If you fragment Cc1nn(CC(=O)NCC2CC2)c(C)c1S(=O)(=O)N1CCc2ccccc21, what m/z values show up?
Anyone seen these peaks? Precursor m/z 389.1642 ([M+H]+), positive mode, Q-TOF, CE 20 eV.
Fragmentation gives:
389.1646(100)|119.0732(66)|118.0657(25)|270.0912(20)|272.1073(14)
207.1375(6)|173.1206(5)|208.1449(5)
